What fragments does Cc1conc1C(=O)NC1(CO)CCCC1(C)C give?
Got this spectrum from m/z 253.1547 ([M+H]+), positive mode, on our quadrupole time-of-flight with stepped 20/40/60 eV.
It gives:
#mz,I (%),annotation
110.024,100,C5H4NO2+
127.051,94,C5H7N2O2+
109.102,55,C8H13+
81.070,7,C6H9+
67.055,7,C5H7+
79.055,4,C6H7+
CCS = 157.3
